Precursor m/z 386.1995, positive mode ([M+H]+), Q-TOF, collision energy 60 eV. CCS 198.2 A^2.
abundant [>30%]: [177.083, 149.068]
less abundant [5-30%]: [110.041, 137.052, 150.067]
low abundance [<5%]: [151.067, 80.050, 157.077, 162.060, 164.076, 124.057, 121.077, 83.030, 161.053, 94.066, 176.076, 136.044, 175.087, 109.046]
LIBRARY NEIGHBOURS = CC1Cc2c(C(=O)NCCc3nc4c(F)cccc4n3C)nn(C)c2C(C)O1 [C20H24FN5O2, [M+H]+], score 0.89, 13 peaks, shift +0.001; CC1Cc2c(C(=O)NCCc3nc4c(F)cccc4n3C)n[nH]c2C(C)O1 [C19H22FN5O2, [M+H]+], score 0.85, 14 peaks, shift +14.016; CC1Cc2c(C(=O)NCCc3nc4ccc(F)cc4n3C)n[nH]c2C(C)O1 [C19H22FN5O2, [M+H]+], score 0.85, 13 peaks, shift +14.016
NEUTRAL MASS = 385.1914
FORMULA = C20H24FN5O2
PRECURSOR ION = C20H25FN5O2+
SMILES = CC1Cc2c(nn(C)c2C(=O)NCCc2nc3c(F)cccc3n2C)C(C)O1
